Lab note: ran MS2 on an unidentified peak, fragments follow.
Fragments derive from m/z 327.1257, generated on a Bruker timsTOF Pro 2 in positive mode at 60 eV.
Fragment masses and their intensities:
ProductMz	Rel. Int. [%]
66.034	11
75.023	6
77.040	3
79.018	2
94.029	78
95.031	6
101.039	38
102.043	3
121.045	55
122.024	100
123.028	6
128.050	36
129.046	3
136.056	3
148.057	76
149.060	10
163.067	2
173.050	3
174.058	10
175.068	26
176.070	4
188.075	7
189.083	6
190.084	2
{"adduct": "[M+H]+", "neutral_mass": "326.1179", "fragments": "175.068 C10H8FN2+; 122.024 C6H4NO2+; 94.029 C5H4NO+", "formula": "C17H15FN4O2", "groups": "amide; phenol; benzene ring; pyridine; imidazole; aryl fluoride", "smiles": "c1cc(C(=O)NCc2cc(F)ccc2-n2ccnc2C)cnc1O"}
